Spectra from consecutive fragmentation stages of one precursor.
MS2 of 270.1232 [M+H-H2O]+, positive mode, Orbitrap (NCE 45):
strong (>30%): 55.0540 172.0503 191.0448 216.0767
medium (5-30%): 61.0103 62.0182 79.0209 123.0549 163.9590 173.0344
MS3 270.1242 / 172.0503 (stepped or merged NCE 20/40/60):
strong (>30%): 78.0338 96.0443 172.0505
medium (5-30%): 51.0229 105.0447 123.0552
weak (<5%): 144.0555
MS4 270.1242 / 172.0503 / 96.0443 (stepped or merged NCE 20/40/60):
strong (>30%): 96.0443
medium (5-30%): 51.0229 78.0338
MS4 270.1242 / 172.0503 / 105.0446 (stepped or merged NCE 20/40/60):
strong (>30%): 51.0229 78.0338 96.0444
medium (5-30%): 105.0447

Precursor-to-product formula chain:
C15H16N3O2+, minus C6H10O gives C9H6N3O+, minus C4N2 gives C5H6NO+
Formula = C15H17N3O3
Smiles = O=C(c1cnc2ccccn2c1=O)N(CCO)C1CCC1
